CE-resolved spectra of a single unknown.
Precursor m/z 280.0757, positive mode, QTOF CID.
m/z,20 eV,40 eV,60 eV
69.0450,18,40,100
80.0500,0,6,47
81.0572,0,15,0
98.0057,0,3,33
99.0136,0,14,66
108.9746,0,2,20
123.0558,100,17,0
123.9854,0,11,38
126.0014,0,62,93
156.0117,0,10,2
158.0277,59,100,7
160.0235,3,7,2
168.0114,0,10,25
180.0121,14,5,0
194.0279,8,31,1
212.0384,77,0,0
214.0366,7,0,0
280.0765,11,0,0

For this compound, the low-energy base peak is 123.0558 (C6H7N2O+) and the high-energy base peak is 69.0450 (C3H5N2+).
Determine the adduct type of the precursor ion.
[M+H]+
Note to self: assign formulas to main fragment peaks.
212.0384 C9H10NO3S+, 194.0279 C9H8NO2S+, 180.0121 C8H6NO2S+, 168.0114 C7H6NO2S+, 158.0277 C6H8NO2S+, 156.0117 C6H6NO2S+, 126.0014 C5H4NOS+, 123.9854 C5H2NOS+
MolecularFormula:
C12H13N3O3S
Library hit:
methyl 5-[3-(1H-pyrazol-1-yl)propanamido]thiophene-3-carboxylate
Translate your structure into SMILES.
COC(=O)c1csc(NC(=O)CCn2cccn2)c1
